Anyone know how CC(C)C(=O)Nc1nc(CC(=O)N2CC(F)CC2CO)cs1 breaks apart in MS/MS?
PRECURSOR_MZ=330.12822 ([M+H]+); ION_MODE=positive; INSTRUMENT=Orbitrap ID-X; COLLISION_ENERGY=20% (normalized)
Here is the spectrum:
- big peaks [30-100%]: 312.11795 [C14H19FN3O2S+],102.07132 [C5H9FN+]
- mid-size peaks [5-30%]: 330.12829 [C14H21FN3O3S+],242.07613 [C10H13FN3OS+],229.06438,120.08190 [C5H11FNO+]
- small peaks [0-5%]: 183.05881 [C8H11N2OS+],159.02251
